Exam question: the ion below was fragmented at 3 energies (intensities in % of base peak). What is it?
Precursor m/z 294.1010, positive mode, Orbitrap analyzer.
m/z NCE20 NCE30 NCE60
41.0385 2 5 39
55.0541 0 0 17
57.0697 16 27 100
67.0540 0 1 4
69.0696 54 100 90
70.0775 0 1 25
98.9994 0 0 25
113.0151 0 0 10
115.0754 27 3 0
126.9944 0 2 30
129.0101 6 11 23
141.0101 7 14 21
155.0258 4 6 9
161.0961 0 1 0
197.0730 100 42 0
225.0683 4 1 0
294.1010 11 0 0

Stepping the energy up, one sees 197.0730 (C11H14ClO+) lose its lead to 57.0697 (C4H9+).
Adduct	[M+H]+
Fragments	197.0730 C11H14ClO+, 141.0101 C7H6ClO+, 129.0101 C6H6ClO+, 126.9944 C6H4ClO+, 115.0754 C6H11O2+, 98.9994 C5H4Cl+, 70.0775 C5H10+, 69.0696 C5H9+
Formula	C14H16ClN3O2
Name	triadimefon
Smiles	CC(C)(C)C(=O)C(Oc1ccc(Cl)cc1)n1cncn1
